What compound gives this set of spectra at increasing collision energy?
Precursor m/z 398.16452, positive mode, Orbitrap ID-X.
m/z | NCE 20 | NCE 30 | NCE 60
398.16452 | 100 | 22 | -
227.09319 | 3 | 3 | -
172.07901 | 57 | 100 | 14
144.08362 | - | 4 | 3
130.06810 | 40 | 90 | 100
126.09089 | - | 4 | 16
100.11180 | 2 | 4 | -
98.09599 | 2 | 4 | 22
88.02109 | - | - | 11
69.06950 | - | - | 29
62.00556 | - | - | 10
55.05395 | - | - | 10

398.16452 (C20H24N5O2S+) rules the low-energy spectrum, and 130.06810 (C6H12NS+) rules the high-energy one.
Adduct: [M+H]+
Fragments: 172.07901 C8H14NOS+, 130.06810 C6H12NS+, 126.09089 C7H12NO+, 98.09599 C6H12N+, 88.02109 C3H6NS+, 69.06950 C5H9+
Formula: C20H23N5O2S
Smiles: n12nc(SCC(=O)N3CCC(C)CC3)ccc1nnc2-c1ccc(OC)cc1
